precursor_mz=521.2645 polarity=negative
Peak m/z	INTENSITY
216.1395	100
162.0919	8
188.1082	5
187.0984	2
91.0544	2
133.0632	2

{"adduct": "[2M-H]-", "formula": "C15H19NO3", "fragments": "216.1395 C14H18NO-, 188.1082 C12H14NO-, 162.0919 C10H12NO-", "rdbe": "7", "groups": "carboxylic acid; amide; benzene ring", "smiles": "C1CC1CN(CC)C(=O)c1cccc(CC(=O)O)c1", "name": "2-{3-[(cyclopropylmethyl)(ethyl)carbamoyl]phenyl}acetic acid", "instrument": "Bruker timsTOF Pro 2", "collision_energy": "60 eV", "ccs": "236.8"}
